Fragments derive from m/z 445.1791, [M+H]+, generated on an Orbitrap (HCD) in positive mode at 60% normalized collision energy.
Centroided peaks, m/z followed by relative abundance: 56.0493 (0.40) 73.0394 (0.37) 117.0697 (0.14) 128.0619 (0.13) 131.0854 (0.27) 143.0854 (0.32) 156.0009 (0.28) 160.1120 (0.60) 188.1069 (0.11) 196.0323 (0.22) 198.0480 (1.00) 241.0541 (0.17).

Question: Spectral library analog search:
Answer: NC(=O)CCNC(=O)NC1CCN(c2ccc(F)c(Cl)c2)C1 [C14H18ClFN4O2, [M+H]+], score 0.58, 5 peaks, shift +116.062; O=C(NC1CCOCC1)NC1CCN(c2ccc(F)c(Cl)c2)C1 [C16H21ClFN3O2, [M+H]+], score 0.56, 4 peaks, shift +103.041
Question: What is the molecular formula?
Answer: C23H26ClFN4O2
Question: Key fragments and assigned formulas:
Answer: 198.0480 C10H10ClFN+, 196.0323 C10H8ClFN+, 160.1120 C11H14N+, 156.0009 C7H4ClFN+, 143.0854 C11H11+, 131.0854 C10H11+, 73.0394 C2H5N2O+, 56.0493 C3H6N+
Question: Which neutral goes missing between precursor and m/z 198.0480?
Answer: C13H17N3O2
Question: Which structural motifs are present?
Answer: amide; aniline nitrogen; urea; benzene ring; piperidine; pyrrolidine; aryl fluoride
Question: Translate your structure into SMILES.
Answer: NC(=O)C1(c2ccccc2)CCN(C(=O)NC2CCN(c3ccc(Cl)c(F)c3)C2)CC1
